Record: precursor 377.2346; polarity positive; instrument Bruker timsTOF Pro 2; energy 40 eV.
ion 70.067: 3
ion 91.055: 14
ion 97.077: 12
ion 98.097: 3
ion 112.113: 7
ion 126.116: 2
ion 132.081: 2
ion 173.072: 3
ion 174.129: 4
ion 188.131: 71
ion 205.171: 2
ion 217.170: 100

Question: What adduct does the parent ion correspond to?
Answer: [M+H]+
Question: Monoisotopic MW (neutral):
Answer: 376.2263
Question: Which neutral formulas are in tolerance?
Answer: C15H30ClFN8 (+1.9 ppm), C23H28N4O (+2.7 ppm), C17H30F2N4O3 (-3.4 ppm), C18H28F4N4 (+6.1 ppm); 38 CHNOPSFCl formulas within 10 ppm
Question: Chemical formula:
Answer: C23H28N4O
Question: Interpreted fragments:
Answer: 217.170 C14H21N2+; 188.131 C12H16N2+; 174.129 C12H16N+; 112.113 C7H14N+; 91.055 C7H7+; 70.067 C4H8N+
Question: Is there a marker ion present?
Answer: 91.055 = benzyl/tropylium
Question: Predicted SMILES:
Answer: c12ccccc1c(=O)[nH]c(CCN1CCN(Cc3ccccc3)C(CC)C1)n2
